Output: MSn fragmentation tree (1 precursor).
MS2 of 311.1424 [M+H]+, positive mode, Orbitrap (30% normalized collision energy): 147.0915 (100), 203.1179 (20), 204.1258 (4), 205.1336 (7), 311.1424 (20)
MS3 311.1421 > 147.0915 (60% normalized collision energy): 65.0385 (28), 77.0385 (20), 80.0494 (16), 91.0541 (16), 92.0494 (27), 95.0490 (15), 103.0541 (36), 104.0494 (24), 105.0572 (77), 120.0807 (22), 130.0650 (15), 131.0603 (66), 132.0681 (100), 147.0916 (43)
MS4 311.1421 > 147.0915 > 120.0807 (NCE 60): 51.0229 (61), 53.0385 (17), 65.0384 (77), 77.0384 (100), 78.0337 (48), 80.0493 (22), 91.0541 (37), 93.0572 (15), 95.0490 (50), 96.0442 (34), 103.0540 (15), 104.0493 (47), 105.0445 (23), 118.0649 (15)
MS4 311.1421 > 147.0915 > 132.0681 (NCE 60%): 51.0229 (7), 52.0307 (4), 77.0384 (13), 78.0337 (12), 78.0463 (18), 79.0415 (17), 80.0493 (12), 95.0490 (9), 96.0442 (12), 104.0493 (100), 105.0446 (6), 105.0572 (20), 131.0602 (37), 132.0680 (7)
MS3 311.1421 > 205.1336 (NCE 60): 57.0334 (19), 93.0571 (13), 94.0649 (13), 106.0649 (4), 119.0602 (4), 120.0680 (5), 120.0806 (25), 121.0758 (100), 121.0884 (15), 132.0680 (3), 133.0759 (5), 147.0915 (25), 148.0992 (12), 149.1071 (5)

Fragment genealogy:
C15H23N2O3S+ -(C6H12O3S)-> C9H11N2+ -(CHN)-> C8H10N+
C15H23N2O3S+ -(C6H12O3S)-> C9H11N2+ -(CH3)-> C8H8N2+
C15H23N2O3S+ -(C3H6O2S)-> C12H17N2O+
What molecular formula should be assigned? C15H22N2O3S. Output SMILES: CCC(=O)N1CCCc2cc(NS(=O)(=O)C(C)C)ccc21.
